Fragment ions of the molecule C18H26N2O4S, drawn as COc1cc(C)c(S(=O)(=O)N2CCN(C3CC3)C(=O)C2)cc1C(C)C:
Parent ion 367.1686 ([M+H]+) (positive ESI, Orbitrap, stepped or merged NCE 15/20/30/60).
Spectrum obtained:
Mass	Height (%)	ion
339.173	100	C17H27N2O3S+
105.069	39	C8H9+
227.074	38	C11H15O3S+
131.085	37	C10H11+
91.054	31	C7H7+
133.101	26	C10H13+
148.088	22	C10H12O+
367.168	20	C18H27N2O4S+
163.111	19	C11H15O+
133.064	9
116.062	8
181.122	8
